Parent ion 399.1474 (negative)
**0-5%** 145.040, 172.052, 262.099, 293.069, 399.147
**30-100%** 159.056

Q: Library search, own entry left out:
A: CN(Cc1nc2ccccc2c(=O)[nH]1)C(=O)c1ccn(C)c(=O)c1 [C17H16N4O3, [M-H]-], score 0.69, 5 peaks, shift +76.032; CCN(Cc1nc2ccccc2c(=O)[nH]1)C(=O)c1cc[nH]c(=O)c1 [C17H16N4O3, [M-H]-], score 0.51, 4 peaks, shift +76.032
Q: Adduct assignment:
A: [M-H]-
Q: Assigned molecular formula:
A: C23H20N4O3
Q: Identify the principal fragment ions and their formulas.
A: 172.052 C9H6N3O-, 159.056 C9H7N2O-
Q: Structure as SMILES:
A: c1(C(=O)N(Cc2ccccc2)Cc2nc3ccccc3c(=O)[nH]2)ccn(C)c(=O)c1
Q: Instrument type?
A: Bruker timsTOF Pro 2
Q: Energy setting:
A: 40 eV
Q: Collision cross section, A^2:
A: 201.2
